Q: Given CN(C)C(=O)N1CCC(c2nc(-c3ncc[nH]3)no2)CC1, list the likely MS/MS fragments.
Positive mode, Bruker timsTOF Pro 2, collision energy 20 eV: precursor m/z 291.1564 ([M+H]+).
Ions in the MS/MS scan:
72.045:4 110.061:4 121.052:2 138.056:39 164.058:4 175.099:3 218.105:15 220.120:2 234.136:3 246.099:100 291.157:65
